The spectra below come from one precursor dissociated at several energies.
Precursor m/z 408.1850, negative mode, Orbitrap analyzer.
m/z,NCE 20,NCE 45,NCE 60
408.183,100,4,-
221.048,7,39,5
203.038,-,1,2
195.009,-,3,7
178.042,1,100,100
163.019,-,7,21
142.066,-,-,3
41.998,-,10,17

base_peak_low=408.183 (C24H27ClN3O-); base_peak_high=178.042 (C10H9ClN-)
Adduct	[M-H]-
Fragments	221.048 C11H10ClN2O-, 178.042 C10H9ClN-, 41.998 CNO-
Formula	C24H28ClN3O
Smiles	CCc1c(C(=O)NCCc2ccc(N3CCCCC3)cc2)[nH]c2ccc(Cl)cc12
